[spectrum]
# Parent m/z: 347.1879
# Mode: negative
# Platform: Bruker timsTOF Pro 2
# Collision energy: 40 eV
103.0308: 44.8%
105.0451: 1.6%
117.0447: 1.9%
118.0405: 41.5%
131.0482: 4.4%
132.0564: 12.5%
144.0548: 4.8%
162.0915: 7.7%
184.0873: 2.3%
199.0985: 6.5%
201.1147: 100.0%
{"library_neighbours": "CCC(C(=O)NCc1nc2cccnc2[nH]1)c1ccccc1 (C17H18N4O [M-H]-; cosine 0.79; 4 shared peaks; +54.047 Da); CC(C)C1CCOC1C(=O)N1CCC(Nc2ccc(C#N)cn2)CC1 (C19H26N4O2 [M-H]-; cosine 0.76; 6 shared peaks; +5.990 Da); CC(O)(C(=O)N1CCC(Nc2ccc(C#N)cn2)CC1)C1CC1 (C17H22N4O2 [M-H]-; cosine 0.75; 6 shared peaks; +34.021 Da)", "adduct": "[M-H]-", "formula": "C21H24N4O", "precursor_ion": "C21H23N4O-", "smiles": "N1(C(=O)CCCc2ccccc2)CCCC1CNc1ccc(C#N)nc1", "name": "5-({[(2R)-1-(4-phenylbutanoyl)pyrrolidin-2-yl]methyl}amino)pyridine-2-carbonitrile"}
